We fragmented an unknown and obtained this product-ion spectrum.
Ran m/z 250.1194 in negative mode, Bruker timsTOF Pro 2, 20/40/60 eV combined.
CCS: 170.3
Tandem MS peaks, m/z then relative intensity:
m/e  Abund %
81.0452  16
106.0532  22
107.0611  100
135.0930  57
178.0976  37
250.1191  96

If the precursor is [M-H]-, then M = 250.1194 + 1.0073 = 251.1267 Da.
formula_candidates=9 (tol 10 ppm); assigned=C12H17N3O3; error=-1.3 ppm; rdbe=6
Going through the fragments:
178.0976 C9H12N3O-, loss of C3H4O2
135.0930 C8H11N2-, loss of C4H5NO3
107.0611 C6H7N2-, loss of C6H9NO3
81.0452 C4H5N2-, loss of C8H11NO3
In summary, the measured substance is CCN1C(=O)CC(C(=O)O)C1c1nccn1CC, of composition C12H17N3O3.
